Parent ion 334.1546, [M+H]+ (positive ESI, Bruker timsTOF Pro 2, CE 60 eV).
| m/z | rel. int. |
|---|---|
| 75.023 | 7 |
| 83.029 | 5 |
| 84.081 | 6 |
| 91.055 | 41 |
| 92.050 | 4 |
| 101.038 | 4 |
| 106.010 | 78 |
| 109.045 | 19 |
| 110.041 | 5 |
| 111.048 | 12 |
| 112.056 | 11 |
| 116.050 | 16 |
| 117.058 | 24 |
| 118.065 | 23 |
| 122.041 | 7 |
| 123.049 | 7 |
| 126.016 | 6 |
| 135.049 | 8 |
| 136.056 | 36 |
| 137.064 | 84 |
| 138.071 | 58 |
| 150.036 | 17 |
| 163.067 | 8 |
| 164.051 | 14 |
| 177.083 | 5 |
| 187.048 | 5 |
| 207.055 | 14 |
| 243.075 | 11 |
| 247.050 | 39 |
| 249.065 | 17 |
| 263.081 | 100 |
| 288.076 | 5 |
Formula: C15H19F4N3O. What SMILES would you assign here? C(=O)(NCC(F)(F)F)c1ccc(N2CCN(CC)CC2)c(F)c1.
